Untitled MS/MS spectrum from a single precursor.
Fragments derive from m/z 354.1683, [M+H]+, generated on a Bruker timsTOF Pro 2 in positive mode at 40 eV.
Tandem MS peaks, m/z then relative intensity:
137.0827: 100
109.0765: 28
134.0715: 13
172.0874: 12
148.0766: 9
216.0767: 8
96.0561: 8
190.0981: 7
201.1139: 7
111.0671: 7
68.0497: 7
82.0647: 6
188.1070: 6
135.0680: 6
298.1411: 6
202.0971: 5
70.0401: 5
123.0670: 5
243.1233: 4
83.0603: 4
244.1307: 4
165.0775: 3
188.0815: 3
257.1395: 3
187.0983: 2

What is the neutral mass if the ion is [M+H]+? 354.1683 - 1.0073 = 353.1610 Da.
Of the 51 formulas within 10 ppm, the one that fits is C17H19N7O2 (+2.8 ppm, RDBE 12).
Annotated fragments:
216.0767 C11H10N3O2+, loss of C6H10N4
190.0981 C10H12N3O+, loss of C7H8N4O
172.0874 C10H10N3+, loss of C7H10N4O2
148.0766 C9H10NO+, loss of C8H10N6O
137.0827 C6H9N4+, loss of C11H11N3O2
134.0715 C7H8N3+, loss of C10H12N4O2
96.0561 C4H6N3+, loss of C13H14N4O2
Parts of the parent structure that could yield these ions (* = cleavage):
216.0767 *c1nc(-c2cccc(NC(=O)CC)c2)no1
148.0766 *c1cccc(NC(=O)CC)c1
137.0827 *C1Cn2cnnc2CN1C
96.0561 *Cc1nncn1C*
Annotated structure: N-[3-(5-{7-methyl-5H,6H,7H,8H-[1,2,4]triazolo[4,3-a]pyrazin-6-yl}-1,2,4-oxadiazol-3-yl)phenyl]propanamide (C17H19N7O2), c1nnc2n1CC(c1nc(-c3cccc(NC(=O)CC)c3)no1)N(C)C2
